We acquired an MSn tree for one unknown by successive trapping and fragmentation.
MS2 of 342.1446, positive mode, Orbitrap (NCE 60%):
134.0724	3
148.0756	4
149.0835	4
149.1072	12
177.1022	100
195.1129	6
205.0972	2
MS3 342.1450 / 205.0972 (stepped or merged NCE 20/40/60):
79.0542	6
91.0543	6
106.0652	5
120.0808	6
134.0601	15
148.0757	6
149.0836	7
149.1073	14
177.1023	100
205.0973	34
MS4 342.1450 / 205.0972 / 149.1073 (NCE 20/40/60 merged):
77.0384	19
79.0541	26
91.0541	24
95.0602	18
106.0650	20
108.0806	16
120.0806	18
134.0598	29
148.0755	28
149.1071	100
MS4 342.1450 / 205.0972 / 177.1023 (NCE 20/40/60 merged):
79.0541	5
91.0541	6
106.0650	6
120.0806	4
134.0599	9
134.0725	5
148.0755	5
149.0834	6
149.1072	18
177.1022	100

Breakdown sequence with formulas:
C18H20N3O4+, minus C7H7NO2 gives C11H13N2O2+, minus C2O2 gives C9H13N2+
C18H20N3O4+, minus C7H7NO2 gives C11H13N2O2+, minus CO gives C10H13N2O+
Adduct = [M+H]+
Formula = C18H19N3O4
Smiles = CC1CCc2nn(CC(=O)Nc3ccc4c(c3)OCO4)c(=O)cc2C1
